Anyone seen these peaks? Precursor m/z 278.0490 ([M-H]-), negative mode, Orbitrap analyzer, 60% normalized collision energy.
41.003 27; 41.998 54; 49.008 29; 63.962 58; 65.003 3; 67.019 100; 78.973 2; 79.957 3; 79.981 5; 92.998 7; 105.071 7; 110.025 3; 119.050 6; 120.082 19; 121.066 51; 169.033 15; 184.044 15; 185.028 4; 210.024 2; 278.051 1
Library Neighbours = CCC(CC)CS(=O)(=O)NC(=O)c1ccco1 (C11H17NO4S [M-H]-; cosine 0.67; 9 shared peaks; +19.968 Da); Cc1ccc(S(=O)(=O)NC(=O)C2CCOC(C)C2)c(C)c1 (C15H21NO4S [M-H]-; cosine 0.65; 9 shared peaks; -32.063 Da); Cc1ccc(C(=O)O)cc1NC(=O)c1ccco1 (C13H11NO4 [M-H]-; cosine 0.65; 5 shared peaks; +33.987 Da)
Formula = C13H13NO4S
Groups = amide; sulfonamide; benzene ring; furan
Smiles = Cc1ccc(S(=O)(=O)NC(=O)c2ccco2)cc1C
